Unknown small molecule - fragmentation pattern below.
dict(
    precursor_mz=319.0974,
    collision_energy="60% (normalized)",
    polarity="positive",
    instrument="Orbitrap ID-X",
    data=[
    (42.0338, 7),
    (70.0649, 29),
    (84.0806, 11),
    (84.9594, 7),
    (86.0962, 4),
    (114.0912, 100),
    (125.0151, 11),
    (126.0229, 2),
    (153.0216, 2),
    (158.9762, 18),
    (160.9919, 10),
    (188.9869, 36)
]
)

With [M+H]+ as the ion type, we get M = 319.0974 - 1.0073 = 318.0901.
Formula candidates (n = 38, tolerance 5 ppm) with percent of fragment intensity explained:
C14H20Cl2N2O2 -0.2 ppm, 97%
C13H20ClN2O3P +0.4 ppm, 97%
C8H17F2N4O5P -1.1 ppm, 93%
Coverage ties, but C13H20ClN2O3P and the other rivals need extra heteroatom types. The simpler C14H20Cl2N2O2 is right (-0.2 ppm; RDBE 5).
Interpreting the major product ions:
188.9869 C8H7Cl2O+, loss of C6H14N2O
158.9762 C7H5Cl2+, loss of C7H16N2O2
125.0151 C7H6Cl+, loss of C7H15ClN2O2; chlorobenzyl
114.0912 C6H12NO+, loss of C8H9Cl2NO
70.0649 C4H8N+, loss of C10H13Cl2NO2
Parts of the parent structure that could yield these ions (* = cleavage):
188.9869 *Cc1cc(Cl)cc(Cl)c1OC
158.9762 *Cc1cc(Cl)cc(Cl)c1*
114.0912 *CCN1CCOCC1
Answer: C14H20Cl2N2O2, c1c(Cl)cc(CNCCN2CCOCC2)c(OC)c1Cl
